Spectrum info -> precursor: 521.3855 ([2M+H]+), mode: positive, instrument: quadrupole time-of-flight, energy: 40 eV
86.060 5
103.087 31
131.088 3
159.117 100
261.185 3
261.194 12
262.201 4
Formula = C16H24N2O
Precursor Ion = C32H49N4O2+
Fragments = 159.117 C12H15+, 103.087 C4H11N2O+, 86.060 C4H8NO+
Smiles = c1cc2c(cc1C(C)NC(=O)C(C)CN)CCCC2
